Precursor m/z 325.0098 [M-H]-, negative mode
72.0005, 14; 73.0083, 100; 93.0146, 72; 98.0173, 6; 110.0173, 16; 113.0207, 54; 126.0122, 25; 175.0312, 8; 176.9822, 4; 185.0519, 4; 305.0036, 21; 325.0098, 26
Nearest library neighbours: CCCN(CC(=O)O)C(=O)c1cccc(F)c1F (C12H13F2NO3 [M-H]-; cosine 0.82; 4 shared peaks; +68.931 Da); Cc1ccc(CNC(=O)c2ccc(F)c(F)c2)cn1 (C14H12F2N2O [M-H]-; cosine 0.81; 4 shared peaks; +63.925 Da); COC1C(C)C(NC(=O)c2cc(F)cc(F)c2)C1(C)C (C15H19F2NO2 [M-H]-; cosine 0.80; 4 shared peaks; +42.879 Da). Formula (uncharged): C13H8F2N2O4S. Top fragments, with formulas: 113.0207 C6H3F2-, 93.0146 C6H2F-, 73.0083 C6H-. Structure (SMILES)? c1(NS(=O)(=O)c2ccc(F)cc2F)cc(-c2ccoc2)no1. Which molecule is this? 2,4-DIFLUORO-N-[3-(FURAN-3-YL)-1,2-OXAZOL-5-YL]BENZENE-1-SULFONAMIDE. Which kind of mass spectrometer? Orbitrap ID-X, MSn scans merged into one pseudo-MS2. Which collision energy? stepped or merged NCE 20/30/40/45/60.
